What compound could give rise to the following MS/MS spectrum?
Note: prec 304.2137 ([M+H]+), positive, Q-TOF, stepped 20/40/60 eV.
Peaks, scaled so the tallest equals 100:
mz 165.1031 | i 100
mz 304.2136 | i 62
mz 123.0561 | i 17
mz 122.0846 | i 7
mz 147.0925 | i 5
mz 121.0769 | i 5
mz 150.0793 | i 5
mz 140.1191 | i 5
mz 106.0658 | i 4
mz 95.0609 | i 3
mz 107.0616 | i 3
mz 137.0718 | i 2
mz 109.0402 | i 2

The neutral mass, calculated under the [M+H]+ assumption, is 304.2137 - 1.0073 = 303.2064 Da.
Filtering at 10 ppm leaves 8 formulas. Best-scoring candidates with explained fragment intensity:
C16H25N5O +1.7 ppm, 100%
C13H26FN5O2 -2.1 ppm, 13%
C14H30N3O2P -3.8 ppm, 13%
C11H25F4N5 +6.0 ppm, 4%
C13H29N5OS -9.4 ppm, 10%
Of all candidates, C16H25N5O explains the product ions best (+1.7 ppm, RDBE 7).
The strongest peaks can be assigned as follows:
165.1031 C9H13N2O+, loss of C7H13N3
147.0925 C9H11N2+, loss of C7H15N3O
140.1191 C7H14N3+, loss of C9H12N2O
123.0561 C6H7N2O+, loss of C10H19N3
122.0846 C7H10N2+, loss of C9H16N3O
121.0769 C7H9N2+, loss of C9H17N3O
106.0658 C7H8N+, loss of C9H18N4O
95.0609 C5H7N2+, loss of C11H19N3O
Parts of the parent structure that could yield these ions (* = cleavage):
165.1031 *C(=O)c1cn(C)nc1C(C)(C)C
140.1191 *Nc1cc(CCC)nn1C
122.0846 *c1cc(CCC)nn1C
121.0769 *c1cc(CCC)nn1C
Structure: CCCc1cc(NC(=O)c2cn(C)nc2C(C)(C)C)n(C)n1 (C16H25N5O).
Be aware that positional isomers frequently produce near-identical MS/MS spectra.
